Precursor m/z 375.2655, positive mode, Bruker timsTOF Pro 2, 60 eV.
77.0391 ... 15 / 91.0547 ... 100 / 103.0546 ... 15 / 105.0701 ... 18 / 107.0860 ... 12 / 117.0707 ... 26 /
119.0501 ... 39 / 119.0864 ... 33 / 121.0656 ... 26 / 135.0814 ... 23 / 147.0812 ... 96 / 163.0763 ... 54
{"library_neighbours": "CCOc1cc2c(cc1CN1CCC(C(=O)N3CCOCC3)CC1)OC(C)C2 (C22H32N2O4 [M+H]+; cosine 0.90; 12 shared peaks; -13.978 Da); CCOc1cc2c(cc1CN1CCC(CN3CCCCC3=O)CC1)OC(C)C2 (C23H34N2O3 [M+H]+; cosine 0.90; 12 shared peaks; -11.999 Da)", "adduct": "[M+H]+", "formula": "C22H34N2O3", "fragments": "163.0763 C10H11O2+; 147.0812 C10H11O+; 135.0814 C9H11O+; 121.0656 C8H9O+; 119.0864 C9H11+; 119.0501 C8H7O+; 117.0707 C9H9+; 91.0547 C7H7+", "smiles": "C1CC(CN2CCOCC2)CCN1Cc1cc2c(cc1OCC)CC(C)O2", "name": "4-({1-[(5-ethoxy-2-methyl-2,3-dihydro-1-benzofuran-6-yl)methyl]piperidin-4-yl}methyl)morpholine"}
